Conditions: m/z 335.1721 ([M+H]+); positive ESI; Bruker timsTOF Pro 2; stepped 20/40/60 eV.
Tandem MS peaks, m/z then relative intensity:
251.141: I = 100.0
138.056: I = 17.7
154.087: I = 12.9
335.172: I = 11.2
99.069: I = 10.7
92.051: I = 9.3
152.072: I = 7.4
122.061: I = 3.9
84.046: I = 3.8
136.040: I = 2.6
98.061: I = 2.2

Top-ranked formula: C16H22N4O4. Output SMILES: COc1ccnc(CN2CCOC(C)C2c2nc(C)no2)c1OC.
